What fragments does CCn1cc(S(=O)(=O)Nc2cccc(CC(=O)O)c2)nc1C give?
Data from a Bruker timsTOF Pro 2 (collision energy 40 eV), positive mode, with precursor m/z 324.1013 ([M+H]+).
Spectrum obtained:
strong (>30%): 106.0659 151.0636 173.0388
medium (5-30%): 109.0767 111.0922 191.0488 214.1350 278.0961
weak (<5%): 97.0764 123.0678 129.0493 133.0527 137.0723 145.0759 152.0178 175.0352
Collision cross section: 167.1
